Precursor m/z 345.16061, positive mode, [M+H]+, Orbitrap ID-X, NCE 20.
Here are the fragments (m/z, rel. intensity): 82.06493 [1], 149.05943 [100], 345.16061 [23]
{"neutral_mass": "344.1536", "formula": "C19H21FN2O3", "smiles": "Fc1ccc(OCC2CCN(Cc3ccc4c(c3)OCCO4)C2)nc1"}
